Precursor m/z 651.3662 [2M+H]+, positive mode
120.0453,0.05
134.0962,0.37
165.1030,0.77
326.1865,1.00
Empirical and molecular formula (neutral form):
C19H23N3O2
Which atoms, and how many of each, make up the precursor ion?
C38H47N6O4+
2D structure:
CCc1ccccc1NCC(=O)Nc1ccc(C(=O)N(C)C)cc1
Instrument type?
Bruker timsTOF Pro 2
Energy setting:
40 eV
CCS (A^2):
255.8
